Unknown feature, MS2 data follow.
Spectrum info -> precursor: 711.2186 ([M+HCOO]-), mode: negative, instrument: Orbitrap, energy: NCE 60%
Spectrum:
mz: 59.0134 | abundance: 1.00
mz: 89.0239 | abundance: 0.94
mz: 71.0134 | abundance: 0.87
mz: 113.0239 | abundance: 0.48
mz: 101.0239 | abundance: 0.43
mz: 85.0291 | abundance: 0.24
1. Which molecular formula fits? C24H42O21
2. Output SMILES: OC1C(O)C(CO)OC(OC2(COC3(COC4(CO)OC(CO)C(O)C4O)OC(CO)C(O)C3O)OC(CO)C(O)C2O)C1O
3. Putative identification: Nystose
